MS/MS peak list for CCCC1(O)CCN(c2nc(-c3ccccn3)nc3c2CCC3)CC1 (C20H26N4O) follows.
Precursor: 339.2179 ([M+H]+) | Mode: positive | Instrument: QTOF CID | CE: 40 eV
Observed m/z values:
strong (>30%): 225.1141 [C13H13N4+]
medium (5-30%): 121.0763 [C7H9N2+] 321.2080 [C20H25N4+] 339.2184 [C20H27N4O+]
weak (<5%): 196.0876 [C12H10N3+] 213.1136 [C12H13N4+]
CCS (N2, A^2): 186.8
